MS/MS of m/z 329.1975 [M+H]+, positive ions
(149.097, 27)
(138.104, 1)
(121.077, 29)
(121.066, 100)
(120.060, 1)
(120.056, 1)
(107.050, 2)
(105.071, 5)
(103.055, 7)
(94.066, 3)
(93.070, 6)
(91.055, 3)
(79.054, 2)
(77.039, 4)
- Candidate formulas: C18H24N4O2 (+0.9 ppm), C18H32OS2 (+2.3 ppm), C15H28ClF3N2 (+2.8 ppm), C14H20N10 (+9.1 ppm); 30 CHNOPSFCl formulas within 10 ppm
- What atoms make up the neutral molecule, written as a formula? C18H24N4O2
- Propose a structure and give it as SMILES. CCOc1ccccc1CCNC(=O)NC1CCc2cn[nH]c2C1
- Which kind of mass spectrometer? Bruker timsTOF Pro 2
- Energy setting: 40 eV
- Collision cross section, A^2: 179.2
